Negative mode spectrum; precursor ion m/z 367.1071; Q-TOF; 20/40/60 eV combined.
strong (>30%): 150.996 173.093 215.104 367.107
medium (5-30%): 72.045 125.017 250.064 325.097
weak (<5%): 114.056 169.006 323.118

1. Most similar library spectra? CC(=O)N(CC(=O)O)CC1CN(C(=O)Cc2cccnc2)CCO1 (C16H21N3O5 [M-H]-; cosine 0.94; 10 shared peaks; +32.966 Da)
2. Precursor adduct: [M-H]-
3. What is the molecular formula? C17H21ClN2O5
4. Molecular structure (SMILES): CC(=O)N(CC(=O)O)CC1CN(C(=O)Cc2cccc(Cl)c2)CCO1
